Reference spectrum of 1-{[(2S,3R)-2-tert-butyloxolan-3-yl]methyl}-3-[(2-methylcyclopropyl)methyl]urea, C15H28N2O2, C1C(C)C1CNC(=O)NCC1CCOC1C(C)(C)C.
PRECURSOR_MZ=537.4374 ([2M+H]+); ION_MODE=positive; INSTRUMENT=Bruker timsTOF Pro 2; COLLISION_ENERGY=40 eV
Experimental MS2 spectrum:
[86.097; 100 C5H12N+ / 97.103; 79 C7H13+ / 123.118; 81 C9H15+ / 129.104; 182 C6H13N2O+ / 158.154; 392 C9H20NO+ / 201.161; 68 C10H21N2O2+ / 269.224; 999 C15H29N2O2+]
CCS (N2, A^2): 241.9
